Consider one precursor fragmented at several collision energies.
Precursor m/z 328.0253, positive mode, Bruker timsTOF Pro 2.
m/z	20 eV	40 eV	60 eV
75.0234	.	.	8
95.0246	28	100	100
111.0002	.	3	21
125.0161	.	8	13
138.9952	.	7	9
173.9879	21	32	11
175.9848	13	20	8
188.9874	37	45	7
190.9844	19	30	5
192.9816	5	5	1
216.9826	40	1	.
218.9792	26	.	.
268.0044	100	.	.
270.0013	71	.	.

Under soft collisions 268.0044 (C11H8Cl2N3O+) leads; under hard collisions 95.0246 (C4H3N2O+) leads.
Adduct: [M+H]+
Formula: C13H11Cl2N3O3
Name: methyl 2-(2,4-dichlorophenyl)-2-[(1H-pyrazol-3-yl)formamido]acetate
Smiles: COC(=O)C(NC(=O)c1cc[nH]n1)c1ccc(Cl)cc1Cl
